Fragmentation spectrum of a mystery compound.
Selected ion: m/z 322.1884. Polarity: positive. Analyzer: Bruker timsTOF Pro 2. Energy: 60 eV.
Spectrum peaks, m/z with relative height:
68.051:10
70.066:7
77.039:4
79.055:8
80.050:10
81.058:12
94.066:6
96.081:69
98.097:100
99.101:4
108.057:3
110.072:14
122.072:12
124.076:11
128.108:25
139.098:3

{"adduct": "[M+H]+", "formula": "C15H23N5O3", "smiles": "COC1CCCCN(CC(=O)NCc2nncn2C2CC2)C1=O", "name": "N-[(4-cyclopropyl-4H-1,2,4-triazol-3-yl)methyl]-2-(3-methoxy-2-oxoazepan-1-yl)acetamide"}
